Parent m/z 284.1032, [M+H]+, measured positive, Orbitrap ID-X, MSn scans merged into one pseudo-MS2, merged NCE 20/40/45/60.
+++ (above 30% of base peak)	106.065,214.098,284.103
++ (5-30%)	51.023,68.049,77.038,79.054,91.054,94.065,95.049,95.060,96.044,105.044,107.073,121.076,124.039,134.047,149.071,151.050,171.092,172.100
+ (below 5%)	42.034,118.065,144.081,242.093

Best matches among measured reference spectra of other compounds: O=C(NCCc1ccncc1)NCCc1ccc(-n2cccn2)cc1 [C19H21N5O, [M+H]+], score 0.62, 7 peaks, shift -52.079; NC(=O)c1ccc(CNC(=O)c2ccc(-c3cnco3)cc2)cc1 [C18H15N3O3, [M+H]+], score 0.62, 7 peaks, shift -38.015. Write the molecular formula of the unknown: C15H13N3O3. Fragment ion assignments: 95.049 C6H7O+, 79.054 C6H7+, 77.038 C6H5+. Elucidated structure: c1cc(C)ccc1-n1c(-c2ccc(O)cc2O)n[nH]c1=O.
